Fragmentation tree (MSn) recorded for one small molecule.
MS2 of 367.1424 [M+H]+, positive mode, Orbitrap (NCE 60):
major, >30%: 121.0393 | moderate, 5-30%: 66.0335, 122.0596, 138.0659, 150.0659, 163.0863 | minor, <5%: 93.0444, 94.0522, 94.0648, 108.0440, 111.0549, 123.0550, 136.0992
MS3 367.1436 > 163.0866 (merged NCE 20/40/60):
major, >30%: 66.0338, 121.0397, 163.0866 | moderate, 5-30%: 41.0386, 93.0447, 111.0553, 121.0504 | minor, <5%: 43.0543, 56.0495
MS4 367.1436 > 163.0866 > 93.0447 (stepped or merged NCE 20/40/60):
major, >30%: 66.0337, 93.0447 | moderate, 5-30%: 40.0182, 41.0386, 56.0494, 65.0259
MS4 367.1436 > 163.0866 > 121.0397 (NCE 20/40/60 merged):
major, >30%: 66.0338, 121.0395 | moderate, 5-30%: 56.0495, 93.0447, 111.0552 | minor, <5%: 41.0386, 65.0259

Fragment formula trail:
C16H23N4O4S+ -(C7H12N2O3S)-> C9H11N2O+ -(C4H6O)-> C5H5N2+
C16H23N4O4S+ -(C7H12N2O3S)-> C9H11N2O+ -(C3H6)-> C6H5N2O+
FORMULA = C16H22N4O4S
SMILES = CC(C)Nc1ccc(C(=O)N2CC3(C2)C(C(N)=O)CCS3(=O)=O)cn1
